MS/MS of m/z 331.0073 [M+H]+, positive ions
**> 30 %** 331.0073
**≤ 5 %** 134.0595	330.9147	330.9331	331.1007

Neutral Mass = 330.0004
Formula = C15H11BrN2O2
Precursor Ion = C15H12BrN2O2+
Instrument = Orbitrap ID-X
Collision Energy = 20% (normalized)
